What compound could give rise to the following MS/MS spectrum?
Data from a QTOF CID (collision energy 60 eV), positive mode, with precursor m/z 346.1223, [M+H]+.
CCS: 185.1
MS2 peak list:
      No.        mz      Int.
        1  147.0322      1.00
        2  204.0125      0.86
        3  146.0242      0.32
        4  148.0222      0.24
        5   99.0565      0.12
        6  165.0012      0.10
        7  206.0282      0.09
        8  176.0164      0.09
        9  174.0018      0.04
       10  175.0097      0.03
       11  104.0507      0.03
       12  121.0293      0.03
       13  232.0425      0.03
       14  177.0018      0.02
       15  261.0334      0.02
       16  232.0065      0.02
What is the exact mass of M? 345.1147. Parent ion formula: C17H20N3O3S+. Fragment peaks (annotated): 206.0282 C10H8NO2S+; 204.0125 C10H6NO2S+; 176.0164 C9H6NOS+; 148.0222 C8H6NS+; 99.0565 C4H7N2O+. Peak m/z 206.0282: C10H8NO2S+. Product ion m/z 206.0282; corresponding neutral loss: C7H12N2O. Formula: C17H19N3O3S. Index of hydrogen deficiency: 10. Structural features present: amide, primary amine, benzene ring, piperidine, thiazole. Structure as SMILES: s1c(C(=O)N2CCC(N)CC2C)cnc1-c1ccc2c(c1)OCO2. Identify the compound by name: 1-[2-(1,3-dioxaindan-5-yl)-1,3-thiazole-5-carbonyl]-2-methylpiperidin-4-amine.
